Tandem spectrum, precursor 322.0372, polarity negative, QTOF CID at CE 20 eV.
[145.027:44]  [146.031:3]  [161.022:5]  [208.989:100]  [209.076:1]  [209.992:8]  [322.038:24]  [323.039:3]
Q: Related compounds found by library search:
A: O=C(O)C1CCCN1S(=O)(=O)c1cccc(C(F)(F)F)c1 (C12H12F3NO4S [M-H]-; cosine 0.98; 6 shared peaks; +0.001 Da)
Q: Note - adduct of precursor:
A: [M-H]-
Q: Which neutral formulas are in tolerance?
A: C12H12F3NO4S (+1.7 ppm), C9H20Cl2NO5P (-3.5 ppm), C9H11ClFN5O5 (+3.7 ppm), C12H7F2N5O4 (-6.6 ppm), C12H18ClNO3S2 (+8.7 ppm); 84 CHNOPSFCl formulas within 10 ppm
Q: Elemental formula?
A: C12H12F3NO4S
Q: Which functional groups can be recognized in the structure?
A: carboxylic acid, sulfonamide, benzene ring, pyrrolidine, trifluoromethyl
Q: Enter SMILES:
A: O=C(O)C1CCCN1S(=O)(=O)c1ccccc1C(F)(F)F
